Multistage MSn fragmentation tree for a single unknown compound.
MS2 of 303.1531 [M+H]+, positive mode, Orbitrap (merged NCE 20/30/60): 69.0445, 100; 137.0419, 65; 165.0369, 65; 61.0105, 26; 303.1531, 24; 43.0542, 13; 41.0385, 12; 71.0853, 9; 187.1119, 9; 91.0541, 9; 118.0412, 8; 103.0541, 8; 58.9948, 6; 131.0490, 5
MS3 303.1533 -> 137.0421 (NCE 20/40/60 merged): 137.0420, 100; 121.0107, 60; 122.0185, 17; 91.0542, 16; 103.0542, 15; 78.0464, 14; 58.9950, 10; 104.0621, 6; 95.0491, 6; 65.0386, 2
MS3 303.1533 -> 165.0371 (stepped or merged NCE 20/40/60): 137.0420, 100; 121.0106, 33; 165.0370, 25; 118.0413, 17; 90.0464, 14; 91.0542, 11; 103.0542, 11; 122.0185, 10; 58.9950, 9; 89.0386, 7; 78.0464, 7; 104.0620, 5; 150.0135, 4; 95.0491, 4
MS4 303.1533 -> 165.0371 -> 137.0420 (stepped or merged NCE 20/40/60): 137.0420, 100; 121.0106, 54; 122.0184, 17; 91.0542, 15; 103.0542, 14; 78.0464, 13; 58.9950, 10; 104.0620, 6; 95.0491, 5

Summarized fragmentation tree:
C17H23N2OS+ -(C9H14N2O)-> C8H9S+
C17H23N2OS+ -(C8H14N2)-> C9H9OS+ -(CO)-> C8H9S+
FORMULA: C17H22N2OS
CLASS: Benzenoids > Phenol ethers
SMILES: CCCCCOc1ccccc1C(=CSC)n1ccnc1
NAME: Neticonazole
